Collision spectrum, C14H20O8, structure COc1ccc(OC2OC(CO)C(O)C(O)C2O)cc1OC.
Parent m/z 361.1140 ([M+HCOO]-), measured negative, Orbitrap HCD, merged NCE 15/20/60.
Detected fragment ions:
44.9978 / 100 "CHO2-", 123.0085 / 4 "C6H3O3-", 138.0320 / 3 "C7H6O3-", 153.0554 / 3 "C8H9O3-", 161.0451 / 7 "C6H9O5-", 315.1070 / 2 "C14H19O8-", 361.1117 / 7
